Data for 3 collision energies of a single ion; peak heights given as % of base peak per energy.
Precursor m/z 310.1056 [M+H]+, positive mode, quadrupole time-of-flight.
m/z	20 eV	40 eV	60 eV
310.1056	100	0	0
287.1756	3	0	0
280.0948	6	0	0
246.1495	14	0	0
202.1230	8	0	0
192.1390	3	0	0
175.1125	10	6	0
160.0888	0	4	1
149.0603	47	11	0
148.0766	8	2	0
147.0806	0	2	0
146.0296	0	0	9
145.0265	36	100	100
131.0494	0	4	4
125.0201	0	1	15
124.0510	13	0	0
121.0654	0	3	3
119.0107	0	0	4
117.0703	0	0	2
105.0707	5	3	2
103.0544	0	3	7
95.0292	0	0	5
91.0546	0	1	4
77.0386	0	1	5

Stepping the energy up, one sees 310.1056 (C16H15F3NO2+) lose its lead to 145.0265 (C7H4F3+).
fragments: 149.0603 C9H9O2+, 145.0265 C7H4F3+, 125.0201 C7H3F2+
formula: C16H14F3NO2
smiles: Cc1ccc(C(=O)NCc2c(F)cc(F)cc2F)cc1CO
